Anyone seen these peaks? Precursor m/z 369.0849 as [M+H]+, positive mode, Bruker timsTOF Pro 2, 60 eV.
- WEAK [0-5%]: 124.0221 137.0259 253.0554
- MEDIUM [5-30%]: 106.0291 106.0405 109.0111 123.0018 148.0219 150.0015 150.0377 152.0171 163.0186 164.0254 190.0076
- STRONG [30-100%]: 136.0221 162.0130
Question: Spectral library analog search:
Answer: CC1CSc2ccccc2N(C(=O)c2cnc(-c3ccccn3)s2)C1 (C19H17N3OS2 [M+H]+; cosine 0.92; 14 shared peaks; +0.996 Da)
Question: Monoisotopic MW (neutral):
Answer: 368.0766
Question: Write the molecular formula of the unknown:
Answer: C18H16N4OS2
Question: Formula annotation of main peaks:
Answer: 162.0130 C7H4N3S+; 152.0171 C7H6NOS+; 136.0221 C7H6NS+
Question: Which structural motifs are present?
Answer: amide, thioether, benzene ring, thiazole, pyrimidine
Question: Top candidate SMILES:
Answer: CC1CSc2ccccc2N(C(=O)c2cnc(-c3ncccn3)s2)C1
Question: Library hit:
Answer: 3-methyl-5-[2-(pyrimidin-2-yl)-1,3-thiazole-5-carbonyl]-2,3,4,5-tetrahydro-1,5-benzothiazepine
